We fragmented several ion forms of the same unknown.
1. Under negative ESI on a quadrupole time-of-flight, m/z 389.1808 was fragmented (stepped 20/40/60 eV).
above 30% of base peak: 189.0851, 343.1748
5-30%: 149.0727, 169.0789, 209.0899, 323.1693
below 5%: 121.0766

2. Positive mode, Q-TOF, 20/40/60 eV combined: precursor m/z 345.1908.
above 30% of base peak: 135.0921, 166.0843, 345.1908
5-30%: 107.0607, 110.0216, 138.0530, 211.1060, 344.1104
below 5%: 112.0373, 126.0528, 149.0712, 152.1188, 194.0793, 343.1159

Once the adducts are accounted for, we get 344.1826 from 389.1808 as [M+HCOO]-; 344.1835 from 345.1908 as [M+H]+.
1. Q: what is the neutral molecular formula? C16H23F3N4O
2. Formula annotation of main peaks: from the [M+HCOO]- precursor, 343.1748 C16H22F3N4O-; 323.1693 C16H21F2N4O-; 189.0851 C8H11F2N2O-; 121.0766 C7H9N2-
3. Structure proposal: O=C(NCc1[nH]nc2c1CCCC2)C1CCCN(CC(F)(F)F)C1
4. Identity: N-[(4,5,6,7-tetrahydro-2H-indazol-3-yl)methyl]-1-(2,2,2-trifluoroethyl)piperidine-3-carboxamide
